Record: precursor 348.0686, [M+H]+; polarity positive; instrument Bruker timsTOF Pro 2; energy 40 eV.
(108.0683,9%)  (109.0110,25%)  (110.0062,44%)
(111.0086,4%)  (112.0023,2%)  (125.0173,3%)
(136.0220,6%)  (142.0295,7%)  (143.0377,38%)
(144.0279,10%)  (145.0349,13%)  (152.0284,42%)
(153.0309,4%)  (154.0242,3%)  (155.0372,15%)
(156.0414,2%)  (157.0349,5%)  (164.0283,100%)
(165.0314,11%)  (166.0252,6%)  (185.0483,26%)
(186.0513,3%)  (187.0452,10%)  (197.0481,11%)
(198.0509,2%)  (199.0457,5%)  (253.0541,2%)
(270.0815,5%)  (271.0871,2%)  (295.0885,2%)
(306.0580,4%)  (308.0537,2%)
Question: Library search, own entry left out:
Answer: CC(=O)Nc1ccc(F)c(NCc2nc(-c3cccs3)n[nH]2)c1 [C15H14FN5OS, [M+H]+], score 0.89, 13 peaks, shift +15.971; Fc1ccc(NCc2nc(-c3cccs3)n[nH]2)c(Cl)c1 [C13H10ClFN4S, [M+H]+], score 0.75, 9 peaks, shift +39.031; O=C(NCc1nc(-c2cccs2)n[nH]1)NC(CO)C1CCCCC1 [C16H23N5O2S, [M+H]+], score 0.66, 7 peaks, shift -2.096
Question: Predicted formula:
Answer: C15H14ClN5OS
Question: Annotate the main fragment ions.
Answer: 164.0283 C7H6N3S+; 152.0284 C6H6N3S+; 143.0377 C6H8ClN2+
Question: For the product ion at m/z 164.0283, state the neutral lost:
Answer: C8H9ClN2O
Question: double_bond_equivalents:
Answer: 11
Question: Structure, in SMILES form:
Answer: CC(=O)Nc1ccc(Cl)c(NCc2nc(-c3cccs3)n[nH]2)c1
